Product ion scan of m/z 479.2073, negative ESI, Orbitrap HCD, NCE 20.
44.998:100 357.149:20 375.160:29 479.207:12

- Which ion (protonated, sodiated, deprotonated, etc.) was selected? [M+HCOO]-
- From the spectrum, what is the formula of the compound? C24H31FO6
- Anyone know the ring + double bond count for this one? 9
- Detected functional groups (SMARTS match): ketone, alcohol, steroid-type tetracycle
- Which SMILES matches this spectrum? CC1(C)OC2CC3C4CC(F)C5=CC(=O)C=CC5(C)C4C(O)CC3(C)C2(C(=O)CO)O1
- Library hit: flunisolide
